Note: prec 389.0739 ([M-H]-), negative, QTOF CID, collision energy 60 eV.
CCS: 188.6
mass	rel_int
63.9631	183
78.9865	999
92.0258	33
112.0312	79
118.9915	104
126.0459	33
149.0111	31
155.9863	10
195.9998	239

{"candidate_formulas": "C13H22F3N2O2PS2 (-0.2 ppm), C14H16F2N4O5S (+0.6 ppm), C15H23ClF3O2PS (+3.8 ppm), C15H25Cl2FO4S (-5.9 ppm), C15H23N2O4PS2 (-6.4 ppm); 200 CHNOPSFCl formulas within 10 ppm", "formula": "C14H16F2N4O5S", "fragments": "195.9998 C4H4F2N3O2S-, 78.9865 CH3O2S-, 63.9631 O2S-", "smiles": "COc1ccc(NC(=O)Cn2nc(C(F)F)c(S(C)(=O)=O)n2)cc1OC"}
